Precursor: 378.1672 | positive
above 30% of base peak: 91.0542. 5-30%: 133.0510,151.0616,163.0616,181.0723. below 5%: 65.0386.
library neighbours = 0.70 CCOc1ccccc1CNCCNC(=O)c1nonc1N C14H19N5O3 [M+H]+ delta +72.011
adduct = [M+H]+
formula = C19H19N7O2
fragments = 163.0616 C7H7N4O+, 151.0616 C6H7N4O+, 133.0510 C6H5N4+, 91.0542 C7H7+
smiles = c1cccc(Cn2nc(C)cc2NC(=O)Cn2cnc3c(cnn3C)c2=O)c1
instrument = Orbitrap ID-X
collision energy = NCE 60%
